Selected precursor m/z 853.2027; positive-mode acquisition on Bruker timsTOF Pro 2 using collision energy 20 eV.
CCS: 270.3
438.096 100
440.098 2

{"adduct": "[2M+Na]+", "formula": "C19H20F3NO4S"}
